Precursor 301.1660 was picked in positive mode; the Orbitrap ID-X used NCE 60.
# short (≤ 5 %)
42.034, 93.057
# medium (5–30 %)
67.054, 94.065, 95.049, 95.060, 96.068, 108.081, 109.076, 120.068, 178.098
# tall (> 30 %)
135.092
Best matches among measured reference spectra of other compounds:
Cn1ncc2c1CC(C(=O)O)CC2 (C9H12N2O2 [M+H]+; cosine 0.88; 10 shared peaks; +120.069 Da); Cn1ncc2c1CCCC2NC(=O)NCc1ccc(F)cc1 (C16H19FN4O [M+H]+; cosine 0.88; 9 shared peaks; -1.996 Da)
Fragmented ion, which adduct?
[M+H]+
Give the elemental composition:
C16H20N4O2
Assign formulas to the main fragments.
178.098 C9H12N3O+, 135.092 C8H11N2+, 108.081 C7H10N+, 95.060 C5H7N2+, 94.065 C6H8N+
Annotation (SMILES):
COc1cccc(NC(=O)NC2CCCc3nn(C)cc32)c1
